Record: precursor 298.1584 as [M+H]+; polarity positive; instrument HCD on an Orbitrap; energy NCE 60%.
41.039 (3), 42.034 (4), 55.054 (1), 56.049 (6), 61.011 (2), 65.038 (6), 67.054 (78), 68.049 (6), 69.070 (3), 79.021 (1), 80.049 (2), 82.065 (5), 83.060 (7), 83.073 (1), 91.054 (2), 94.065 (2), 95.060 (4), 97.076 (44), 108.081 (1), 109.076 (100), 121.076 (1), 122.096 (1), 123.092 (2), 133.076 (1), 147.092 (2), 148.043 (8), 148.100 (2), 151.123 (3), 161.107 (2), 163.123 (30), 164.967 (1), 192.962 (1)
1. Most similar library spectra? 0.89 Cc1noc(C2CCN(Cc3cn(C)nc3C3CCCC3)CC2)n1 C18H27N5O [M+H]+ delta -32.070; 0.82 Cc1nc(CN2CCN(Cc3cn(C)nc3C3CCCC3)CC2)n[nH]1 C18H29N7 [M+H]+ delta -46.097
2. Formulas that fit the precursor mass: C14H23N3O2S (+0.1 ppm), C13H25ClFNO3 (+1.4 ppm), C14H20F5N (-1.6 ppm), C9H24ClN7S (+3.0 ppm), C11H21F2N3O4 (+3.7 ppm); 10 CHNOPSFCl formulas within 5 ppm
3. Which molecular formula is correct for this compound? C14H23N3O2S
4. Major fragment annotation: 163.123 C10H15N2+, 148.043 C5H10NO2S+, 109.076 C6H9N2+, 97.076 C5H9N2+, 83.060 C4H7N2+, 67.054 C5H7+, 65.038 C5H5+, 56.049 C3H6N+
5. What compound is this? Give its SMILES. N1(Cc2cn(C)nc2C2CCCC2)CCS(=O)(=O)CC1
